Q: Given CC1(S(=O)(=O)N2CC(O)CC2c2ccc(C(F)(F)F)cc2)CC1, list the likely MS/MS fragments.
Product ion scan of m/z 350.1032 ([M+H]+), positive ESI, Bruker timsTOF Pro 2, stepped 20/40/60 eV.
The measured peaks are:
5–30 % | 68.0498 [C4H6N+] 94.0663 121.0326 [C4H9O2S+] 136.0436 [C4H10NO2S+] 143.0739 159.0424 [C8H6F3+] 165.0521 172.0565 185.0587 191.0674 192.0633 197.0571 [C11H8F3+] 312.0872
> 30 % | 177.0516 [C11H7F2+] 178.0537 [C6H12NO3S+] 212.0688 [C11H9F3N+] 213.0759 228.0636 [C11H9F3NO+] 268.1307 332.0927 [C15H17F3NO2S+]
Collision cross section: 171.1
